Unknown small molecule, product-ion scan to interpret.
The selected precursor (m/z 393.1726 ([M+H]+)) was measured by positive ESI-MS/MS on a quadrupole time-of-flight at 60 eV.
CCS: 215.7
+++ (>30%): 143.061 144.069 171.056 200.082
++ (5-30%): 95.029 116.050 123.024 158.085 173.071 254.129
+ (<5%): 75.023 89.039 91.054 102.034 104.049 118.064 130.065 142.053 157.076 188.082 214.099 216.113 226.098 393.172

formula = C22H21FN4O2
smiles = O=C(NC1CCN(C(=O)c2ccc(-n3ccnc3)cc2)CC1)c1ccc(F)cc1
